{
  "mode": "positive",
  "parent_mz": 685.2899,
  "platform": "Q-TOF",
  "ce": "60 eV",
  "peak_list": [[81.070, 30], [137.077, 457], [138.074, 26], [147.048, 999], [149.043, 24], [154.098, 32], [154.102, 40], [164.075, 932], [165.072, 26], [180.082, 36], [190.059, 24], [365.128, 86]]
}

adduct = [2M+H]+
formula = C16H23FN2O3S
precursor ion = C32H47F2N4O6S2+
fragments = 164.075 C6H14NO2S+; 154.102 C9H13FN+; 137.077 C9H10F+
groups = sulfone, urea, benzene ring, aryl fluoride
smiles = C(Cc1ccc(F)cc1C)NC(=O)NCC1CCS(=O)(=O)CC1
name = 1-[(1,1-dioxo-1lambda6-thian-4-yl)methyl]-3-[2-(4-fluoro-2-methylphenyl)ethyl]urea
